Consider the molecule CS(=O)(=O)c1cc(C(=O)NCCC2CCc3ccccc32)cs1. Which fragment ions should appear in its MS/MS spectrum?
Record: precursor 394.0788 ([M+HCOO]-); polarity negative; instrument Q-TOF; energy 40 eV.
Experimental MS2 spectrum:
strong, above 30% of base peak: 80.980
medium, 5-30%: 78.985 / 160.974
weak, below 5%: 348.072
Ion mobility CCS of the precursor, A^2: 194.2
